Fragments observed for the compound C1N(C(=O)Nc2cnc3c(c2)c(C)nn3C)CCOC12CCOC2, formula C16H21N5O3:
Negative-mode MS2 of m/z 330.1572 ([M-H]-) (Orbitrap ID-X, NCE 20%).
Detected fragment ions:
284.140 100
137.071 90
330.157 89
85.029 33
44.998 20
142.087 14
161.083 12
82.066 4
57.034 2
